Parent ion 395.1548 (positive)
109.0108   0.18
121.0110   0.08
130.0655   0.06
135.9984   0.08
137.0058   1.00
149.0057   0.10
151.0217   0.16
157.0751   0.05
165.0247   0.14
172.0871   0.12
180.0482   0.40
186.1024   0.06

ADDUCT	[M+H]+
NEUTRAL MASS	394.1463
CANDIDATE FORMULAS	C21H22N4O2S (+3.0 ppm), C10H28ClN6O6P (-5.4 ppm), C21H19FN4O3 (+8.6 ppm); 142 CHNOPSFCl formulas within 10 ppm
FORMULA	C21H22N4O2S
FRAGMENTS	180.0482 C9H10NOS+, 137.0058 C7H5OS+, 109.0108 C6H5S+
SMILES	Cc1cn(-c2ccccc2)nc1NC(=O)c1ccccc1SCC(=O)N(C)C
INSTRUMENT	Bruker timsTOF Pro 2
COLLISION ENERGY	60 eV
CCS	195.6
